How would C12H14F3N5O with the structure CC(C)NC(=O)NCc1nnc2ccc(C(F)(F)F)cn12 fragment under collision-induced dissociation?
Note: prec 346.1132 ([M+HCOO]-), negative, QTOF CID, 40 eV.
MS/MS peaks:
strong (>30%): 186.0282 [C7H3F3N3-]
medium (5-30%): 126.0104 146.0154 [C7HFN3-] 166.0206 [C7H2F2N3-] 175.0403 215.0555 [C8H6F3N4-]
weak (<5%): 116.0279 139.0122 139.0179 146.0200 161.0306 161.0348
